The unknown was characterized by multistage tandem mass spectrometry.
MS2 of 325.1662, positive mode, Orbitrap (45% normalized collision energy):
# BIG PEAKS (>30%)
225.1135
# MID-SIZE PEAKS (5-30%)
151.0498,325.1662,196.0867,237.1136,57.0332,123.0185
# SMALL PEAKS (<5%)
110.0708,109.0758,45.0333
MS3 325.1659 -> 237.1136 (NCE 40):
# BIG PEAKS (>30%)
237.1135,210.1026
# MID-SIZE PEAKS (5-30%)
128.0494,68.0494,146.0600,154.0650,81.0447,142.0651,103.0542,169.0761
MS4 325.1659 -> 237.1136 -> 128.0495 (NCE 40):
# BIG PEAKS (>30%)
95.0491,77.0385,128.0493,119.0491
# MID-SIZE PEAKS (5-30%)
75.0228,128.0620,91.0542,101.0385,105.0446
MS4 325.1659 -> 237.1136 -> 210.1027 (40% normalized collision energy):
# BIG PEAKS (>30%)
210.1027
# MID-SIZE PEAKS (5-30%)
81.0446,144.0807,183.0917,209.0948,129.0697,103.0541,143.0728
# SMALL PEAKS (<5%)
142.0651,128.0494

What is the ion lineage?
C18H21N4O2+ -(C4H8O2)-> C14H13N4+ -(CHN)-> C13H12N3+
Adduct	[M+H]+
Formula	C18H20N4O2
Smiles	CN(CC1COCCO1)c1cc(-c2ccccc2)nc2ccnn12
Name	N-[(1,4-dioxan-2-yl)methyl]-N-methyl-5-phenylpyrazolo[1,5-a]pyrimidin-7-amine
